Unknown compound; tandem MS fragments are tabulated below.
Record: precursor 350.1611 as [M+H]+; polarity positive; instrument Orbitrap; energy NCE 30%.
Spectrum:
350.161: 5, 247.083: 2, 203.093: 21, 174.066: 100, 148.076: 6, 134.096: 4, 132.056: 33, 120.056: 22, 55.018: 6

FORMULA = C19H19N5O2
SMILES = Cc1ccc(NC(=O)N2CC(c3nc(-c4cccnc4)no3)C2)cc1C
